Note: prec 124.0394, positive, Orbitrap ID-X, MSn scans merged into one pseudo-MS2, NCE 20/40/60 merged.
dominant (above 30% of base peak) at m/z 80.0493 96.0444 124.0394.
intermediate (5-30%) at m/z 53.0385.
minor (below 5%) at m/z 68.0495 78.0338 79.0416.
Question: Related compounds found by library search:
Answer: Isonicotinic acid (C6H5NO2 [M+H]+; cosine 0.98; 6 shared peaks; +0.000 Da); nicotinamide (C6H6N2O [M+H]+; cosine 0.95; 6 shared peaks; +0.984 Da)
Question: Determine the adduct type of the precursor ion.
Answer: [M+H]+
Question: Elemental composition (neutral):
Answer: C6H5NO2
Question: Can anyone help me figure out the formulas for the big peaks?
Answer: 96.0444 C5H6NO+; 80.0493 C5H6N+; 78.0338 C5H4N+
Question: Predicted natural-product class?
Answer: Alkaloids / Nicotinic acid alkaloids
Question: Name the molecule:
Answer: nicotinic acid
Question: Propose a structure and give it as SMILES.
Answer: O=C(O)c1cccnc1
Question: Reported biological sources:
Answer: Homo sapiens, Angelica sinensis, among others
